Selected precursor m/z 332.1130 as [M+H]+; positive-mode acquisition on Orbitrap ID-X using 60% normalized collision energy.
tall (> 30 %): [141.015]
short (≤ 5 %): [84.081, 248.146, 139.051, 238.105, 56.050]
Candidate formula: C15H19F2NO3S. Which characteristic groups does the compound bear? amide; sulfone; benzene ring; aryl fluoride. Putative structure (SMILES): Fc1cccc(F)c1C(=O)N(CCCC)C1CCS(=O)(=O)C1.
